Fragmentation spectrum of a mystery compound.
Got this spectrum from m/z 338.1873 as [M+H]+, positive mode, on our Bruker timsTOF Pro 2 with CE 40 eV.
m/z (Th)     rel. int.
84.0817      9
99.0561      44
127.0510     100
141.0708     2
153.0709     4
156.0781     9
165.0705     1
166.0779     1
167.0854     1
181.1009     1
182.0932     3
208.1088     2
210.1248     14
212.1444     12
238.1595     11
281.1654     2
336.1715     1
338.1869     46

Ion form [M+H]+; neutral M computed as 338.1873 - 1.0073 = 337.1800.
Exam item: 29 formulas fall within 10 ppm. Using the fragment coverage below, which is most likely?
C17H24FN3O3 -0.4 ppm, 91%
C11H25FN7O2P +2.6 ppm, 99%
C20H23N3O2 +3.0 ppm, 100%
C10H21F2N9O2 +4.1 ppm, 99%
C17H27N3O2S -7.0 ppm, 96%
Candidate C20H23N3O2 preferred (+3.0 ppm, RDBE 11); candidates such as C10H21F2N9O2 achieve the same coverage only with more heteroatom kinds.
How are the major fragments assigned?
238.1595 C17H20N+, loss of C3H4N2O2
212.1444 C15H18N+, loss of C5H6N2O2
210.1248 C10H16N3O2+, loss of C10H8
156.0781 C6H10N3O2+, loss of C14H14
127.0510 C5H7N2O2+, loss of C15H17N
99.0561 C4H7N2O+, loss of C16H17NO
84.0817 C5H10N+, loss of C15H14N2O2; tetrahydropyridinium (piperidine type)
Pieces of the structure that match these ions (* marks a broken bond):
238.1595 *CCN1CCC(c2cccc3ccccc23)CC1
212.1444 *N1CCC(c2cccc3ccccc23)CC1
210.1248 *C1CCN(CCN2C(=O)CNC2=O)CC1
127.0510 *CCN1C(=O)CNC1=O
Everything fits 3-{2-[4-(naphthalen-1-yl)piperidin-1-yl]ethyl}imidazolidine-2,4-dione, C20H23N3O2, SMILES N1(CCN2CCC(c3cccc4ccccc34)CC2)C(=O)CNC1=O.
